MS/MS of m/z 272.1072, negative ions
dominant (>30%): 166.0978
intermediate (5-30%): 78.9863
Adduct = [M-H]-
Neutral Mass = 273.1147
Formula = C11H19N3O3S
Fragments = 166.0978 C8H12N3O-, 78.9863 CH3O2S-
Smiles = CC(C)Cc1cc(C(=O)NCCS(C)(=O)=O)[nH]n1
Instrument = Bruker timsTOF Pro 2
Collision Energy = 20 eV
Ccs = 177.9
